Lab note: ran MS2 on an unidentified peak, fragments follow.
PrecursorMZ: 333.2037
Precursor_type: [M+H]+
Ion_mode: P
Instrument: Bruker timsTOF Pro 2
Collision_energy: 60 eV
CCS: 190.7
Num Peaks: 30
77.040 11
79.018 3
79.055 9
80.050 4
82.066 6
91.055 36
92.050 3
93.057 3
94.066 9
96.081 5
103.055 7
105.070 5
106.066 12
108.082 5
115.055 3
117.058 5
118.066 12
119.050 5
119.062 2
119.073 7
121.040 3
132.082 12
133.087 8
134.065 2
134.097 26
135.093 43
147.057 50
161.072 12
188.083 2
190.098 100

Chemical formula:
C16H24N6O2
Enter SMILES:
CC(C)(C)c1nc(CN2CCCC(c3cc(C(N)=O)[nH]n3)C2)no1
